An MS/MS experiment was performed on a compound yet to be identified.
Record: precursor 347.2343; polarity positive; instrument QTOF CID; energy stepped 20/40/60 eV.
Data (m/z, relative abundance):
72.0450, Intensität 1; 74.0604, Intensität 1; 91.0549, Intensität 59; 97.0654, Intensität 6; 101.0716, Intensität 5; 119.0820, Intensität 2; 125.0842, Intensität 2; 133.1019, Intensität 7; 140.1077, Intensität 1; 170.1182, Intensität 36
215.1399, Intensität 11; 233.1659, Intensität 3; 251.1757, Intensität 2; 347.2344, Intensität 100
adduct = [M+H]+
formula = C20H30N2O3
rdbe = 7
smiles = CCCC(NC(=O)CN1CCOC2(CCOCC2)C1)c1ccccc1
